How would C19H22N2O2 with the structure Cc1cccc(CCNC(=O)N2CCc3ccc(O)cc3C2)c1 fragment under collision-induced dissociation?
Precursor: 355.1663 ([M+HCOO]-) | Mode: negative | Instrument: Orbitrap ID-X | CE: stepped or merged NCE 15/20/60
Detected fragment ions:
44.998	84
119.050	20
148.076	74
309.161	100
